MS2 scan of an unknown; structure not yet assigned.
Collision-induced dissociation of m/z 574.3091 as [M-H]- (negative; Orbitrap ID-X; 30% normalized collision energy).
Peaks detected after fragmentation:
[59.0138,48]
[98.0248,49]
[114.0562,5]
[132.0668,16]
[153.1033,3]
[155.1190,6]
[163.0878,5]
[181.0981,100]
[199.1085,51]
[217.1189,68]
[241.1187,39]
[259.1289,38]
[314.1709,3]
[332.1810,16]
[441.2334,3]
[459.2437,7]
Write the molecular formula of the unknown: C25H45N5O10. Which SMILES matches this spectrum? CC(=O)N(O)CCCCCNC(=O)CCC(=O)N(O)CCCCCNC(=O)CCC(=O)N(O)CCCCC(=O)O. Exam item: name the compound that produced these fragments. MFO-1.
